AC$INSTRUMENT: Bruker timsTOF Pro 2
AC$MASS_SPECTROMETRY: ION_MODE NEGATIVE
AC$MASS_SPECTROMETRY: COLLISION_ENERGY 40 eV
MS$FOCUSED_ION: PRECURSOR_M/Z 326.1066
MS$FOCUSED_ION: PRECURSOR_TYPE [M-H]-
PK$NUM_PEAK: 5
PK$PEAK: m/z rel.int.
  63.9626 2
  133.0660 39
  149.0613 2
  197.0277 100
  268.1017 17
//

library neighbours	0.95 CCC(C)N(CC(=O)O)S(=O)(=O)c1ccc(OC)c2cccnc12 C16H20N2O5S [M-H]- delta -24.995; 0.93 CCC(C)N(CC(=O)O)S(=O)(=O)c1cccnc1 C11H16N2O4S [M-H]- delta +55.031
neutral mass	327.1140
formula	C15H21NO5S
rdbe	6
smiles	CCC(C)N(CC(=O)O)S(=O)(=O)c1ccc2c(c1)CC(C)O2
